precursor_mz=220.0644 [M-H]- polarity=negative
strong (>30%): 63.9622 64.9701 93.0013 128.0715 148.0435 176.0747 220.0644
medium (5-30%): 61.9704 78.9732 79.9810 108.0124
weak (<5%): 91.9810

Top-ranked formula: C8H15NO4S
For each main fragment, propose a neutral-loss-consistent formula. 176.0747 C7H14NO2S-; 148.0435 C5H10NO2S-; 128.0715 C6H10NO2-; 64.9701 HO2S-; 63.9622 O2S-
What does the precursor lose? CO2 (carbon dioxide) to 176.0747
Structural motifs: carboxylic acid, sulfonamide, piperidine
What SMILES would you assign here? CCS(=O)(=O)N1CCC(C(=O)O)CC1
Annotated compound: 1-(ethylsulfonyl)piperidine-4-carboxylic acid
MS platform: Orbitrap ID-X, MSn scans merged into one pseudo-MS2
CE: NCE 20/30/40/60 merged
